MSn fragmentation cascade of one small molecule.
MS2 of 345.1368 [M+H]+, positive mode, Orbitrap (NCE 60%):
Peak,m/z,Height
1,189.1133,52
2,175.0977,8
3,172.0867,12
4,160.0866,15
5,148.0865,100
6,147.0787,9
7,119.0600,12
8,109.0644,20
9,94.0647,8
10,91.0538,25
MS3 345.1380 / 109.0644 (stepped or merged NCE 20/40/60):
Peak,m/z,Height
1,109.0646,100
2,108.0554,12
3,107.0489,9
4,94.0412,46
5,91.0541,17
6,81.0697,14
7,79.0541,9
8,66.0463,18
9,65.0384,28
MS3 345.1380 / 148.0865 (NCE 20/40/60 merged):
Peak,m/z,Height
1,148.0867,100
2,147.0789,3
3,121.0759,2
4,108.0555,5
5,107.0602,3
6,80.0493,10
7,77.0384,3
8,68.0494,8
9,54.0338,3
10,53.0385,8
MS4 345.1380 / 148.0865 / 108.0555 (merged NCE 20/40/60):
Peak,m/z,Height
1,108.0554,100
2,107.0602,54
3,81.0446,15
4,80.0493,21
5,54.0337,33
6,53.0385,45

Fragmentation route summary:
C17H21N4O2S+, minus C9H11NO2S gives C8H10N3+, minus C3H4 gives C5H6N3+
Provide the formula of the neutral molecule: C17H20N4O2S
Write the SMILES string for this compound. Cc1cccc(S(=O)(=O)NCCCc2cnc3cc(C)nn3c2)c1
